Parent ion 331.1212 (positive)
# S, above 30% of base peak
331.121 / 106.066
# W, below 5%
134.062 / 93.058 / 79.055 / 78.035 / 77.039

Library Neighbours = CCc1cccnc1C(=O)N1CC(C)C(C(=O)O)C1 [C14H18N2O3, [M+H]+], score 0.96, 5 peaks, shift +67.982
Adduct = [M+H]+
Neutral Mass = 330.1135
Formula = C18H19ClN2O2
Diagnostic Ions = 77.039 = phenyl
Smiles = O=C(CCc1ccncc1)N1CCC(O)C1c1ccc(Cl)cc1
Instrument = Bruker timsTOF Pro 2
Collision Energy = 20/40/60 eV combined
Ccs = 176.6
